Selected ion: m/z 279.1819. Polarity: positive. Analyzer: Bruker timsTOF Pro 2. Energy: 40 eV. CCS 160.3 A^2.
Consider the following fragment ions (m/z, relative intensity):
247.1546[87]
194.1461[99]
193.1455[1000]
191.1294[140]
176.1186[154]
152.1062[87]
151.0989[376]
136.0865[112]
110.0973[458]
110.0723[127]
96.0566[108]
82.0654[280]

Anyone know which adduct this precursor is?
[M+H]+
What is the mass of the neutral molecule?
278.1743
PRECURSOR_FORMULA:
C14H23N4O2+
Determine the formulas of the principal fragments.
193.1455 C10H17N4+; 176.1186 C10H14N3+; 151.0989 C7H11N4+; 110.0973 C7H12N+; 82.0654 C5H8N+
MolecularFormula:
C14H22N4O2
How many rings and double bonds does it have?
6
Contained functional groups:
amide; methoxy; piperidine
Deduced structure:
COC(C)C(=O)N1CCC(c2nncn2C2CC2)CC1
Identify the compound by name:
1-[4-(4-cyclopropyl-4H-1,2,4-triazol-3-yl)piperidin-1-yl]-2-methoxypropan-1-one
